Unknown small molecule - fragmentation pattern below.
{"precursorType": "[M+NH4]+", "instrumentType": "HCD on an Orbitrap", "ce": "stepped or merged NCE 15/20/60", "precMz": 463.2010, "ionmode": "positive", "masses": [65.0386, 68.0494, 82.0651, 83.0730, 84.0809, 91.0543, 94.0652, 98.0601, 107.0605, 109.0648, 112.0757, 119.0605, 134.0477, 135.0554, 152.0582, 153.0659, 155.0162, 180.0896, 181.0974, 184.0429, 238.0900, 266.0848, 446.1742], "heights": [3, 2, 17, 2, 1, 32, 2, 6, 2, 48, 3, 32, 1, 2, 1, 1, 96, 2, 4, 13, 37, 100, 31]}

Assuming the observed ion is [M+NH4]+, M is 463.2010 - 18.0338 = 445.1672 Da.
93 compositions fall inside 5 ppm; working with C22H27N3O5S (+0.1 ppm; RDBE 11).
Fragment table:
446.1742 C22H28N3O5S+, loss of ammonia from the adduct (H3N)
266.0848 C13H16NO3S+, loss of C9H15N3O2
238.0900 C12H16NO2S+, loss of C10H15N3O3
184.0429 C8H10NO2S+, loss of C14H21N3O3
155.0162 C7H7O2S+, loss of C15H24N4O3
119.0605 C7H7N2+, loss of C15H24N2O5S
98.0601 C5H8NO+, loss of C17H23N3O4S
91.0543 C7H7+, loss of C15H24N4O5S
82.0651 C5H8N+, loss of C17H23N3O5S
Fragment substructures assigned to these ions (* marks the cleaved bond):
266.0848 *C(=O)C1CCN(S(=O)(=O)c2ccc(C)cc2)CC1
238.0900 *C1CCN(S(=O)(=O)c2ccc(C)cc2)CC1
155.0162 *S(=O)(=O)c1ccc(C)cc1
91.0543 *c1ccc(C)cc1
Final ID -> CCOC(=O)Nc1ccc(NC(=O)C2CCN(S(=O)(=O)c3ccc(C)cc3)CC2)cc1 | C22H27N3O5S
